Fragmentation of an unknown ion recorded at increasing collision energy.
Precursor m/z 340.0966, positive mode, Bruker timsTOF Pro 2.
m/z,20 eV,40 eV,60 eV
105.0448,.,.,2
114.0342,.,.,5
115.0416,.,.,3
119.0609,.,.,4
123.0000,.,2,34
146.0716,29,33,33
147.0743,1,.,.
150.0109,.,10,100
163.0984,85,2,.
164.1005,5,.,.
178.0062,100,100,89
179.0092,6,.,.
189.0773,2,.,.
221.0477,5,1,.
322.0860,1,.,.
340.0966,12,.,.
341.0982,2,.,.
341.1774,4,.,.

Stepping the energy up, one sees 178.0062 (C9H5ClNO+) lose its lead to 150.0109 (C8H5ClN+).
{"adduct": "[M+H]+", "fragments": "178.0062 C9H5ClNO+; 163.0984 C8H11N4+; 150.0109 C8H5ClN+; 146.0716 C8H8N3+", "formula": "C17H14ClN5O", "smiles": "N#Cc1cccnc1NCCNC(=O)c1c[nH]c2cc(Cl)ccc12"}
